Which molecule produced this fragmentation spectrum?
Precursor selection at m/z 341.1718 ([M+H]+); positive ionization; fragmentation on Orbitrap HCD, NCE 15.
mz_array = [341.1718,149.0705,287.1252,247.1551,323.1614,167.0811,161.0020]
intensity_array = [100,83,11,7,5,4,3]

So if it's [M+H]+, the molecule itself is 341.1718 - 1.0073 = 340.1645 Da.
Candidate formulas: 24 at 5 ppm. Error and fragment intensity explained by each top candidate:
C17H28N2OS2 +0.6 ppm, 94%
C17H20N6O2 -0.7 ppm, 97%
C16H24N2O6 +3.2 ppm, 88%
Formula C17H20N6O2 matches the most product ion signal (-0.7 ppm, 11 rings plus double bonds).
Reading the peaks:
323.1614 C17H19N6O+, loss of water (H2O)
287.1252 C13H15N6O2+, loss of C4H6
149.0705 C8H9N2O+, loss of C9H12N4O
Assign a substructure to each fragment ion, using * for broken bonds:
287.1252 *n1nccc1C(=O)Nc1n[nH]c2cc(C)n(CC)c(=O)c12
149.0705 *C(=O)c1ccnn1C1CCC1
Pretty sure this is 1-cyclobutyl-N-{5-ethyl-6-methyl-4-oxo-1H,4H,5H-pyrazolo[4,3-c]pyridin-3-yl}-1H-pyrazole-5-carboxamide, C17H20N6O2, SMILES C1CCC1n1nccc1C(=O)Nc1n[nH]c2cc(C)n(CC)c(=O)c12.
